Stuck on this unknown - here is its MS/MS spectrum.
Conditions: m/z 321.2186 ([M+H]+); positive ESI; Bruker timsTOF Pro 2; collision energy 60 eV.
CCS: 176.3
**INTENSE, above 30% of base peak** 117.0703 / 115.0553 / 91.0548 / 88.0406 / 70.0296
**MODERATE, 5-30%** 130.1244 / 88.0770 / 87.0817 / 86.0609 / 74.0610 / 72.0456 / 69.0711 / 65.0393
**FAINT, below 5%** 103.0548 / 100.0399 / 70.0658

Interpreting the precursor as [M+H]+ gives M = 321.2186 - 1.0073, i.e. 320.2113 Da.
Exam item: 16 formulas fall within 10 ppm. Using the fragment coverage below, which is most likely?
C16H25FN6 -3.6 ppm, 55%
C18H28N2O3 +4.2 ppm, 100%
C12H29N6O2P +7.4 ppm, 50%
C23H28O -8.4 ppm, 55%
C11H25FN8O2 +9.0 ppm, 50%
Unlike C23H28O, C18H28N2O3 can explain m/z 70.0296, namely as C3H4NO+.
Of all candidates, C18H28N2O3 explains the product ions best (+4.2 ppm, RDBE 6).
The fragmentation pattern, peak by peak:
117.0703 C9H9+, loss of C9H20N2O3
115.0553 C9H7+, loss of C9H22N2O3
91.0548 C7H7+, loss of C11H22N2O3; benzyl/tropylium
88.0406 C3H6NO2+, loss of C15H23NO
70.0296 C3H4NO+, loss of C15H25NO2
Here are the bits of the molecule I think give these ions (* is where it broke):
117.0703 *CC(*)Cc1ccccc1
115.0553 *CC(*)Cc1ccccc1
91.0548 *Cc1ccccc1
Name: N-(1-methoxy-3-phenylpropan-2-yl)-2-(propan-2-yl)morpholine-4-carboxamide; Formula: C18H28N2O3; SMILES: COCC(Cc1ccccc1)NC(=O)N1CCOC(C(C)C)C1
